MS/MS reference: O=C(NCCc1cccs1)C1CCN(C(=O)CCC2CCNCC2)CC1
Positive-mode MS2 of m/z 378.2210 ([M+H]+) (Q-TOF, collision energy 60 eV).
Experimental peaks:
[112.076, 100] (C6H10NO+); [84.081, 64] (C5H10N+); [122.097, 49] (C8H12N+); [140.108, 37] (C8H14NO+); [111.026, 22] (C6H7S+); [94.065, 18] (C6H8N+); [96.081, 12] (C6H10N+); [93.070, 10] (C7H9+); [95.085, 9] (C7H11+); [82.065, 8] (C5H8N+); [77.038, 6] (C6H5+); [80.050, 6] (C5H6N+); [97.065, 5] (C6H9O+); [79.054, 4] (C6H7+); [105.070, 4] (C8H9+); [67.054, 4] (C5H7+)
